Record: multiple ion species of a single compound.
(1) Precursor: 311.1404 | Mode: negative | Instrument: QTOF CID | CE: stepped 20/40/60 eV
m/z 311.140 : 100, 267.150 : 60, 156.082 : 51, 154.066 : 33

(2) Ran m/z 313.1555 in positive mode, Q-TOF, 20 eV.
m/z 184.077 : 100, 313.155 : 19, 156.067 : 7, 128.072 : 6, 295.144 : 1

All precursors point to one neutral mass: 312.1477 from 311.1404 as [M-H]-, 312.1482 from 313.1555 as [M+H]+.
Based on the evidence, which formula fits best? C18H20N2O3. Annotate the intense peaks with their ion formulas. from the [M-H]- precursor, 267.150 C17H19N2O-; 156.082 C11H10N-; 154.066 C11H8N-. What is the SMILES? Cn1c(C(=O)N2CCC(C)(C(=O)O)C2)ccc1-c1ccccc1.
